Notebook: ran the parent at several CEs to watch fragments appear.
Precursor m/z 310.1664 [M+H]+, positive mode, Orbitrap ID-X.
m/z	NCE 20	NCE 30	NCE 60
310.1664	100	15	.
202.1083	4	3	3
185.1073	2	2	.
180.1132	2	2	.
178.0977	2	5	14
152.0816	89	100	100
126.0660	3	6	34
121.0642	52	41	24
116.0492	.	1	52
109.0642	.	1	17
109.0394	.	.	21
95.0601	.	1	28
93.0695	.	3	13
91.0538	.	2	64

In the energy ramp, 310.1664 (C17H20N5O+) starts as the base peak and 152.0816 (C7H10N3O+) ends as it.
fragments	178.0977 C9H12N3O+, 152.0816 C7H10N3O+, 126.0660 C5H8N3O+, 116.0492 C8H6N+, 109.0394 C5H5N2O+, 95.0601 C5H7N2+, 93.0695 C7H9+, 91.0538 C7H7+
formula	C17H19N5O
smiles	COc1ccnc(N2CCN(Cc3ccc(C#N)cc3)CC2)n1
name	4-{[4-(4-methoxypyrimidin-2-yl)piperazin-1-yl]methyl}benzonitrile
